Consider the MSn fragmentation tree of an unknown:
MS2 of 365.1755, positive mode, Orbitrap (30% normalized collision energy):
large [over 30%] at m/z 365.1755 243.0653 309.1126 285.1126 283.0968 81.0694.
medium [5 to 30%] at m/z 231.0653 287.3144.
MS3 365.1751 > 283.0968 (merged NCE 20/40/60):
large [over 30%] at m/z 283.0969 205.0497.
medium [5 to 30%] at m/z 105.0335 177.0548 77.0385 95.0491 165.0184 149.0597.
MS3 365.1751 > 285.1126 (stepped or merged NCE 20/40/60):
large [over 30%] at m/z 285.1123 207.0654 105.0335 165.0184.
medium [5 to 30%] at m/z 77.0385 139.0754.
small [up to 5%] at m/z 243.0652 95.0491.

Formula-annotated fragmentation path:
C23H25O4+ -(C6H10)-> C17H15O4+
C23H25O4+ -(C6H8)-> C17H17O4+
Which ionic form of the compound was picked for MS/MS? [M+H]+. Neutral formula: C23H24O4. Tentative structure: CC12CCC3C1C(c1c(cc(O)c(C(=O)c4ccccc4)c1O)O2)C3(C)C. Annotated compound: Clusiacyclol A.
